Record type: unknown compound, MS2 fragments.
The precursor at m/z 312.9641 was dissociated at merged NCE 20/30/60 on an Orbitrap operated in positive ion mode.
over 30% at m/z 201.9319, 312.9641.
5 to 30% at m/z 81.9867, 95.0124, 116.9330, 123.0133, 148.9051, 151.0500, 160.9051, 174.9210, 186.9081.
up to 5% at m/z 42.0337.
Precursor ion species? [M+H]+
Can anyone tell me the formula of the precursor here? C11H10BrN2O2S+
Precursor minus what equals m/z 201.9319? C5H5NO2
Candidate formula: C11H9BrN2O2S
In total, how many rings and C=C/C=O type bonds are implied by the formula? 8
Give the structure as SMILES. CC(=NNC(=O)c1ccco1)c1ccc(Br)s1
